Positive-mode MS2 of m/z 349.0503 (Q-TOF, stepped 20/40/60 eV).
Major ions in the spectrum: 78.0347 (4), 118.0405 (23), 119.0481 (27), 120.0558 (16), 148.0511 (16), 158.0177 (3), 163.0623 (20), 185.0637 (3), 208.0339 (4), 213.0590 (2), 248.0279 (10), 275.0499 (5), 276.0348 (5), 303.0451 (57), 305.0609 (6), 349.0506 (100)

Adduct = [M+H]+
Neutral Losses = CO2 (carbon dioxide) to 305.0609; CH2O2 (formic acid (or H2O + CO)) to 303.0451
Formula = C15H10ClFN4O3
Groups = carboxylic acid; amide; benzene ring; pyridine; aryl fluoride; aryl chloride
Smiles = O=C(NC(C(=O)O)c1ccc(Cl)c(F)c1)c1ccc2nncn2c1
